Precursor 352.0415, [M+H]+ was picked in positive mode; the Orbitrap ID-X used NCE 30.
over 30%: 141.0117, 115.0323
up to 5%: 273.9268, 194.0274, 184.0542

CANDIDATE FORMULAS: C10H9F3N5O4P (-0.6 ppm), C14H13N3O4S2 (-1.5 ppm), C10H13ClF3NO7 (+2.7 ppm); 60 CHNOPSFCl formulas within 5 ppm
FORMULA: C14H13N3O4S2
CLASS: Organoheterocyclic compounds / Benzothiazines
GROUPS: amide, sulfonamide, benzene ring, thiazole
SMILES: Cc1cnc(NC(=O)C2=C(O)c3ccccc3S(=O)(=O)N2C)s1
NAME: meloxicam
